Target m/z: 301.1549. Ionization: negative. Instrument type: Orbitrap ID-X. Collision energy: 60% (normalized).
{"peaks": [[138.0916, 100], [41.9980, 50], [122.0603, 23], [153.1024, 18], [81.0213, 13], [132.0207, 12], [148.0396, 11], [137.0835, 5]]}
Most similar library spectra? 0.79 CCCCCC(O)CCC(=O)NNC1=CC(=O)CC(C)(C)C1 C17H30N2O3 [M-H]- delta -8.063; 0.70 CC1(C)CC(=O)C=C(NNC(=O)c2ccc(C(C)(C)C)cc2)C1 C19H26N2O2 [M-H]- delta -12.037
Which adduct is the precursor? [M-H]-
Formulas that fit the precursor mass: C11H23N6O2P (+0.5 ppm), C14H26ClF3O (-0.8 ppm), C10H19FN8O2 (+2.2 ppm), C17H22N2O3 (-2.9 ppm); 11 CHNOPSFCl formulas within 5 ppm
Elemental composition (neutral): C17H22N2O3
Q: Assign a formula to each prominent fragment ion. 153.1024 C8H13N2O-, 148.0396 C8H6NO2-, 138.0916 C8H12NO-, 137.0835 C8H11NO-, 132.0207 C8H4O2-, 122.0603 C7H8NO-, 81.0213 C4H3NO-, 41.9980 CNO-
Unsaturation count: 8
Structure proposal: COc1ccc(CC(=O)NNC2=CC(=O)CC(C)(C)C2)cc1
